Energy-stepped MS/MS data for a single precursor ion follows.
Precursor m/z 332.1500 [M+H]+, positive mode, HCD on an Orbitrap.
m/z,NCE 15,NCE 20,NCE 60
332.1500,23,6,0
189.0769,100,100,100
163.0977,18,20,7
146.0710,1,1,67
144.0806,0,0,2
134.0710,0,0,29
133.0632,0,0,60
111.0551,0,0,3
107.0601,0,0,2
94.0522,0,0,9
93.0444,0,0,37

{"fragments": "189.0769 C9H9N4O+, 163.0977 C8H11N4+, 146.0710 C8H8N3+, 134.0710 C7H8N3+, 133.0632 C7H7N3+", "formula": "C19H17N5O", "smiles": "O=C(NCCc1nnc2ccccn12)Nc1cccc2ccccc12"}
